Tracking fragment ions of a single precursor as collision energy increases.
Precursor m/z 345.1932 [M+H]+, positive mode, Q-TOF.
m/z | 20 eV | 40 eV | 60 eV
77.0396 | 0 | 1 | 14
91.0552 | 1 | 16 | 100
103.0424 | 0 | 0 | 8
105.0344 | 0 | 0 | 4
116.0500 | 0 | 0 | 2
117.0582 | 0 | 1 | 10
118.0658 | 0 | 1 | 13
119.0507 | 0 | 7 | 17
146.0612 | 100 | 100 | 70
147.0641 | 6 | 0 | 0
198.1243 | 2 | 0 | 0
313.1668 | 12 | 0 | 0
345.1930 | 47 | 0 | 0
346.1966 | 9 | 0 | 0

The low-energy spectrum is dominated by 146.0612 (C9H8NO+), the high-energy spectrum by 91.0552 (C7H7+).
1. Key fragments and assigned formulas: 313.1668 C17H21N4O2+; 146.0612 C9H8NO+; 119.0507 C8H7O+; 118.0658 C8H8N+; 117.0582 C8H7N+; 91.0552 C7H7+; 77.0396 C6H5+
2. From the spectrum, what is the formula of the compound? C18H24N4O3
3. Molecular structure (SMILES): COCCN1C(=O)NC2CN(Cc3ccc(OC)c(C#N)c3)CCC21
